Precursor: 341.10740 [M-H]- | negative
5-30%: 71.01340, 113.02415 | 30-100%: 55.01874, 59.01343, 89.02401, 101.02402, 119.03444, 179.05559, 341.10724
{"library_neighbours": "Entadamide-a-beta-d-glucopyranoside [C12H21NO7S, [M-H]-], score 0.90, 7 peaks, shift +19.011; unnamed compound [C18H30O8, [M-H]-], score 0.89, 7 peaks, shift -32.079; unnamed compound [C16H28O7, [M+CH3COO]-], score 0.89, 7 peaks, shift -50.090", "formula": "C12H22O11", "neutral_losses": "C6H10O5 (an anhydrohexose) to 179.05559", "diagnostic_ions": "113.02415 = hexuronic-acid or hexose ring fragment; 59.01343 = acetate or sugar cross-ring ion", "class": "Carbohydrates and carbohydrate conjugates", "np_class": "Carbohydrates / Saccharides", "groups": "alcohol; glycoside", "smiles": "OCC1OC(OC2OC(CO)C(O)C(O)C2O)C(O)C(O)C1O", "name": "trehalose", "instrument": "Orbitrap ID-X, MSn scans merged into one pseudo-MS2", "collision_energy": "NCE 20/30/40/60 merged"}
